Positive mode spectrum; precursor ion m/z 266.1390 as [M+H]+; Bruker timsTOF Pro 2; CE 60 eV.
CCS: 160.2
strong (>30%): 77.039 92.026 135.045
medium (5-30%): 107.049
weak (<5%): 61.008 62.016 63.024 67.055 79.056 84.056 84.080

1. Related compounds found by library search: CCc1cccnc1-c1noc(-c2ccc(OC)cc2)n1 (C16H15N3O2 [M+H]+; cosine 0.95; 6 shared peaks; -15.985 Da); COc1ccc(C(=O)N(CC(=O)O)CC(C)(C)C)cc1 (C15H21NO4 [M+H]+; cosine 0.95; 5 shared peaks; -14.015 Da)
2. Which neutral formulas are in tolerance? C14H19NO4 (+1.2 ppm), C11H20FNO5 (-3.1 ppm), C7H16F5N5 (-3.3 ppm), C15H20FNS (+6.3 ppm), C12H24FNS2 (-6.4 ppm); 12 CHNOPSFCl formulas within 10 ppm
3. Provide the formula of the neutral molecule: C14H19NO4
4. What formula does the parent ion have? C14H20NO4+
5. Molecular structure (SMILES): COc1ccc(C(=O)NC(C(=O)O)C(C)(C)C)cc1
